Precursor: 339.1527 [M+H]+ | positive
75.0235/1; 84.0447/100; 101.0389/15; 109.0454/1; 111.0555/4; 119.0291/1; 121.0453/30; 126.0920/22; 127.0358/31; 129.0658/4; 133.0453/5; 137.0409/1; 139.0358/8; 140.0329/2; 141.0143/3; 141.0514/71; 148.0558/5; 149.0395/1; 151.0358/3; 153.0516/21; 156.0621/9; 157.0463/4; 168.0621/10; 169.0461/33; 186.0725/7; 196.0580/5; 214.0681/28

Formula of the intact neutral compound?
C17H20F2N2O3
Fragment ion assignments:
169.0461 C9H7F2O+, 141.0514 C8H7F2+, 127.0358 C7H5F2+, 121.0453 C8H6F+, 84.0447 C4H6NO+
Neutral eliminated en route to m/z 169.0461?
C8H14N2O2
Identify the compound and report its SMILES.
CC(C)N1C(=O)CCC1C(=O)NC1(c2c(F)cccc2F)COC1
MS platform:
Bruker timsTOF Pro 2
Collision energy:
40 eV
Collision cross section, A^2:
177.1
